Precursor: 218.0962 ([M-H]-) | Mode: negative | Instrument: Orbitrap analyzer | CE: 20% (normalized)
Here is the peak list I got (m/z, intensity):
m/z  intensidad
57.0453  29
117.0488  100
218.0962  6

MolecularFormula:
C8H17N3O2S
Identify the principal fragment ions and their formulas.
117.0488 C4H9N2S-, 57.0453 C2H5N2-
Moieties:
carboxylic acid, primary amine, thioether
Please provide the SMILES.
CC(N)=NCCSCCC(N)C(=O)O
Name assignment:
(2S)-2-amino-4-[2-(ethanimidoylamino)ethylsulfanyl]butanoic acid
